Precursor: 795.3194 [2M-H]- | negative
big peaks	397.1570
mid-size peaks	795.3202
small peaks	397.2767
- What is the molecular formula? C22H23FN2O4
- Instrument: Bruker timsTOF Pro 2
- CE: 20 eV
- CCS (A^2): 265.3
